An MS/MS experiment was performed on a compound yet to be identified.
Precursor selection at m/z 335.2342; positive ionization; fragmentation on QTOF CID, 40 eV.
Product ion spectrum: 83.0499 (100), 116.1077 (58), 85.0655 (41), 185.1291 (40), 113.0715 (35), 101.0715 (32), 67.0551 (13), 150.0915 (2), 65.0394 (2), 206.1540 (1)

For [M+H]+ the neutral molecule weighs 335.2342 - 1.0073 = 334.2269.
Entry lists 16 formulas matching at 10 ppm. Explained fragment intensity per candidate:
C16H31FN2O4 +0.4 ppm, 99%
C12H30N8OS +1.8 ppm, 99%
C19H30N2O3 +3.8 ppm, 100%
C13H31N6O2P +6.9 ppm, 100%
Tied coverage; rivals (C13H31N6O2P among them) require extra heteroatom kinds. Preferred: C19H30N2O3, +3.8 ppm, RDBE 6.
Here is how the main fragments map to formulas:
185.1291 C9H17N2O2+, loss of C10H14O
116.1077 C6H14NO+, loss of C13H17NO2
113.0715 C5H9N2O+, loss of C14H22O2
85.0655 C5H9O+, loss of C14H22N2O2
83.0499 C5H7O+, loss of C14H24N2O2
Correct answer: CN(C(=O)NCCOc1cccc(C(C)(C)C)c1)C1CCOCC1 with formula C19H30N2O3
